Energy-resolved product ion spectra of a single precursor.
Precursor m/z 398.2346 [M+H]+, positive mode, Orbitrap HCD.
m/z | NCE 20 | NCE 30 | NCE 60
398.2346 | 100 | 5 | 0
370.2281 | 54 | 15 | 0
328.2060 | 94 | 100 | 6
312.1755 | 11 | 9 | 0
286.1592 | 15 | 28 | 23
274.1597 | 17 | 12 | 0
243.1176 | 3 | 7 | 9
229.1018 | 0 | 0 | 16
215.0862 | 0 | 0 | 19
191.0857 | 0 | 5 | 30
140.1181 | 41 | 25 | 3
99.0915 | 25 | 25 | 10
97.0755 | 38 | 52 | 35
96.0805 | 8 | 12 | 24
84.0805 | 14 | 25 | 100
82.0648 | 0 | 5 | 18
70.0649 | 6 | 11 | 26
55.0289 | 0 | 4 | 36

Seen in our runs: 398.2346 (C25H28N5+) tops the low-energy scan, 84.0805 (C5H10N+) tops the high-energy scan.
Formula: C25H27N5
Smiles: n1nc(CCCCN2CCC(=C3c4ccccc4C=Cc4ccccc43)CC2)n[nH]1
Name: AT-56
